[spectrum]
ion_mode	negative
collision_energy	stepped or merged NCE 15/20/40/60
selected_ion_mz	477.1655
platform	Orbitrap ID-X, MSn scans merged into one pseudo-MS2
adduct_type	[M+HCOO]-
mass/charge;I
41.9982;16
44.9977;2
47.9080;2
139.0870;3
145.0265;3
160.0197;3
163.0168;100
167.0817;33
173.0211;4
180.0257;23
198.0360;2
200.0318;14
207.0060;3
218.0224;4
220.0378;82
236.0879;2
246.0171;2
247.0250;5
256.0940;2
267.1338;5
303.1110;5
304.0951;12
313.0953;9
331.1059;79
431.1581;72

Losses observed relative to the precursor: CH2O2 (formic acid from the adduct) to 431.1581
Identify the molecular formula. C20H24F4N2O4
Give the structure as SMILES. CC(C)(C)OC(=O)N1CCC(C(=O)NCC(=O)c2ccc(F)c(C(F)(F)F)c2)CC1
